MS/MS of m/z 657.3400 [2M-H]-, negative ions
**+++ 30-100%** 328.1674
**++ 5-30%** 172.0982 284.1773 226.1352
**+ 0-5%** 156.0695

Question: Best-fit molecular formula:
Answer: C18H23N3O3
Question: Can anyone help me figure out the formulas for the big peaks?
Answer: 328.1674 C18H22N3O3-; 284.1773 C17H22N3O-; 172.0982 C8H14NO3-
Question: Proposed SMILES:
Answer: CC1(C)CN(Cc2cc(-c3ccccc3)n[nH]2)CC(CC(=O)O)O1
Question: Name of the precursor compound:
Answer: 2-{6,6-dimethyl-4-[(3-phenyl-1H-pyrazol-5-yl)methyl]morpholin-2-yl}acetic acid
Question: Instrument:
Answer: Bruker timsTOF Pro 2
Question: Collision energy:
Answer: stepped 20/40/60 eV
Question: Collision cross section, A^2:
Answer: 251.1
